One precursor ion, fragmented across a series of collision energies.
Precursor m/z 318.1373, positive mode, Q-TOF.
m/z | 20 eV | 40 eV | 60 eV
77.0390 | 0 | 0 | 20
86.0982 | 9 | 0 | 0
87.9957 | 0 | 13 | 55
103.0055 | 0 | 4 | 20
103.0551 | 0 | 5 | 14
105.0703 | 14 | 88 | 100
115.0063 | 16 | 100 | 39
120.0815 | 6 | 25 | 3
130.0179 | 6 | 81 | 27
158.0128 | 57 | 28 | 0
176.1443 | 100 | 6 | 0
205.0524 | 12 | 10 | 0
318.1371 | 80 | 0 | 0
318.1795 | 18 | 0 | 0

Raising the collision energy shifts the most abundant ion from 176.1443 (C12H18N+) to 105.0703 (C8H9+).
Identify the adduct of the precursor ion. [M+H]+. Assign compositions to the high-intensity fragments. 176.1443 C12H18N+; 158.0128 C5H5ClN3O+; 130.0179 C4H5ClN3+; 120.0815 C8H10N+; 115.0063 C4H4ClN2+; 105.0703 C8H9+; 103.0551 C8H7+; 77.0390 C6H5+. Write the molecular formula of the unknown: C17H20ClN3O. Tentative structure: Cc1ccccc1C(CC(C)C)NC(=O)c1ncncc1Cl.
